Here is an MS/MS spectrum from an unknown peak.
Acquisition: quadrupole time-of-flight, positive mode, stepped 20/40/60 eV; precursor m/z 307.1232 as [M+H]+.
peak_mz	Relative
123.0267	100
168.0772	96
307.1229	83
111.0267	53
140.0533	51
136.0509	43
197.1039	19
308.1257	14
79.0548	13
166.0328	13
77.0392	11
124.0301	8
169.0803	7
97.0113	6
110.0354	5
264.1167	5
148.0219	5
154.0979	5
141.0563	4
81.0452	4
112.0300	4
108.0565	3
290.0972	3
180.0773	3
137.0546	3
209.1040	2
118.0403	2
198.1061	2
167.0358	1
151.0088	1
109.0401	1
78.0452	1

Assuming [M+H]+, subtracting the adduct gives 307.1232 - 1.0073 = 306.1159 Da for the neutral.
43 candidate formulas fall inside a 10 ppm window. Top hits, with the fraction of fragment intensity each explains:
C11H19FN4O3S -0.9 ppm, 93%
C14H18N4O2S +2.9 ppm, 95%
C11H22N4O2S2 -8.1 ppm, 79%
With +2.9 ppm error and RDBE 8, C14H18N4O2S fits the fragments better than the alternatives.
Main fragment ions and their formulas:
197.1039 C8H13N4O2+, loss of C6H6S
168.0772 C7H10N3O2+, loss of C7H9NS
166.0328 C8H8NOS+, loss of C6H11N3O
140.0533 C7H10NS+, loss of C7H9N3O2
136.0509 C6H6N3O+, loss of C8H13NOS
123.0267 C7H7S+, loss of C7H12N4O2
111.0267 C6H7S+, loss of C8H12N4O2
Q: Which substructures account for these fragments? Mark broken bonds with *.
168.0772 *C(=O)Nc1ccn(CCOC)n1
166.0328 *C(=O)N1CCc2sccc2C1
140.0533 *N1CCc2sccc2C1
136.0509 *CCn1ccc(NC(*)=O)n1
The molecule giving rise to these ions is c1cc2c(s1)CCN(C(=O)Nc1ccn(CCOC)n1)C2 (C14H18N4O2S).
